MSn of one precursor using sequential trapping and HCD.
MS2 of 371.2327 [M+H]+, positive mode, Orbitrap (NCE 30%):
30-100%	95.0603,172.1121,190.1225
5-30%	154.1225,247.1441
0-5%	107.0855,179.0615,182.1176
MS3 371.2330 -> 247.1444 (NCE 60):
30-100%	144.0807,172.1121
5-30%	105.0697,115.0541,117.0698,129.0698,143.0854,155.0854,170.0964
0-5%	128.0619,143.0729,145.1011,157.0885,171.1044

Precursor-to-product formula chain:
C22H31N2O3+ -(C8H12O)-> C14H19N2O2+
Which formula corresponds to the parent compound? C22H30N2O3
Proposed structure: O=C(CCC1CCCC1)NCC(=O)N1CCCC2(C1)OCc1ccccc12
